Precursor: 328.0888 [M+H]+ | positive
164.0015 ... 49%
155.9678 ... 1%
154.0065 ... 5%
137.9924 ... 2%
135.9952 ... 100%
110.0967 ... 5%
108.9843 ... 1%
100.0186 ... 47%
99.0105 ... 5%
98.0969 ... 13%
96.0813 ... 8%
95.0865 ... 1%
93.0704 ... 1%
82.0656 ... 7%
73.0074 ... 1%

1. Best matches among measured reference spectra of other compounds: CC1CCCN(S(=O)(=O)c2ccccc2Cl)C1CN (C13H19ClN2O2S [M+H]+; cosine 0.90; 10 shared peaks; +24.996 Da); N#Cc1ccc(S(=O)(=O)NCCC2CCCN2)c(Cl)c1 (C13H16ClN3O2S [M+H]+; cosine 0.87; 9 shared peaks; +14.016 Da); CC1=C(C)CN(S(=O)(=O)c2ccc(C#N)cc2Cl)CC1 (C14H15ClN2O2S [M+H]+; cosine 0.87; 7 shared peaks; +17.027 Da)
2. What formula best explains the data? C14H18ClN3O2S
3. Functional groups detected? primary amine, nitrile, sulfonamide, benzene ring, piperidine, aryl chloride
4. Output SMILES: CC1CCCN(S(=O)(=O)c2ccc(C#N)c(Cl)c2)C1CN
5. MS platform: Bruker timsTOF Pro 2
6. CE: 60 eV
7. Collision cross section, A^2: 180.8
